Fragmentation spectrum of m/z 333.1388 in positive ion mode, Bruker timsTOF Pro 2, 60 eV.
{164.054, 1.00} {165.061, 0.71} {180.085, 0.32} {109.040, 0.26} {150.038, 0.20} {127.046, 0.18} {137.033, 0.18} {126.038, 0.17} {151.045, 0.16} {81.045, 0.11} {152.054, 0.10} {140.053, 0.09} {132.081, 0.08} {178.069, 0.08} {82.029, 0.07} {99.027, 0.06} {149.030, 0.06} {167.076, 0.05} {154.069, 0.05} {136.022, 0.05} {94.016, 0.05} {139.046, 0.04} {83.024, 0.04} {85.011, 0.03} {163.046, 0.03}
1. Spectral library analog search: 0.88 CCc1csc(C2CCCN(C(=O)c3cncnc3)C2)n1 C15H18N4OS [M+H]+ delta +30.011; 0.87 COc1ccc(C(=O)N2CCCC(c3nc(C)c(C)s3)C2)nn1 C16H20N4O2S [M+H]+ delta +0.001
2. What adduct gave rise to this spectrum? [M+H]+
3. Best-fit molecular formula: C16H20N4O2S
4. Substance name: 3-[3-(4-ethyl-1,3-thiazol-2-yl)piperidine-1-carbonyl]-6-methoxypyridazine
5. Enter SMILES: CCc1csc(C2CCCN(C(=O)c3ccc(OC)nn3)C2)n1
